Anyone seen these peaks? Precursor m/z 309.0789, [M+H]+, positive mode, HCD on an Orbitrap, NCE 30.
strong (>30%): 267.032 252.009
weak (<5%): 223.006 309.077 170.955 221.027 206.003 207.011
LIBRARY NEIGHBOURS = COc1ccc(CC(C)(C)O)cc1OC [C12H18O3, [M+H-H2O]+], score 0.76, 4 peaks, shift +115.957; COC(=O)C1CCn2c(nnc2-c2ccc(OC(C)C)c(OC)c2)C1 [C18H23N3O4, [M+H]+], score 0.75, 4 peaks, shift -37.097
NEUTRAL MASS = 308.0718
FORMULA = C15H16O5S
FRAGMENTS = 267.032 C12H11O5S+; 252.009 C11H8O5S+; 223.006 C10H7O4S+
SMILES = COc1ccc2cc(C(=O)OC(C)C)sc(=O)c2c1OC
